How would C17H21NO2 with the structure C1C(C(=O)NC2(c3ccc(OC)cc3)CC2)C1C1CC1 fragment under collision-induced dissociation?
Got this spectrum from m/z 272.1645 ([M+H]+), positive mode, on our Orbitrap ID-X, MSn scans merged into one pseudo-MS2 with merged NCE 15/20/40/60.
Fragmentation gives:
55.018	28	C3H3O+
56.049	273	C3H6N+
77.039	22	C6H5+
79.054	56	C6H7+
81.070	86	C6H9+
91.054	50	C7H7+
94.041	66	C6H6O+
95.049	23	C6H7O+
106.065	40	C7H8N+
109.065	128	C7H9O+
120.081	65	C8H10N+
121.089	28	C8H11N+
134.060	84	C8H8NO+
147.080	22	C10H11O+
149.084	45	C9H11NO+
164.107	999	C10H14NO+
